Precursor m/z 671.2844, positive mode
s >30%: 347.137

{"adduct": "[2M+Na]+", "formula": "C19H20N2O3", "instrument": "Bruker timsTOF Pro 2", "collision_energy": "40 eV", "ccs": "260.4"}
